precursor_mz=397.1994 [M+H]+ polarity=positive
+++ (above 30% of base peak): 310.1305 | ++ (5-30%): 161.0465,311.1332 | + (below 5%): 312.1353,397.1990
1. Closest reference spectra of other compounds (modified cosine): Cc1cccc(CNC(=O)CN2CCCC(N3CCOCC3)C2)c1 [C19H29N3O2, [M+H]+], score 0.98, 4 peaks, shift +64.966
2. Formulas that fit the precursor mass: C19H37ClO2S2 (-0.6 ppm), C14H29ClF4N4O2 (+1.5 ppm), C20H24N6O3 (+2.9 ppm), C12H28N8O5S (+4.5 ppm), C14H25N10O2P (+5.5 ppm); 84 CHNOPSFCl formulas within 10 ppm
3. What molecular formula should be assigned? C20H24N6O3
4. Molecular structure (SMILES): COc1ccc(C(CNC(=O)c2cnc3c(c2)nnn3C)N2CCOCC2)cc1
5. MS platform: Bruker timsTOF Pro 2
6. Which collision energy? 20 eV
7. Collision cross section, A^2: 202.1
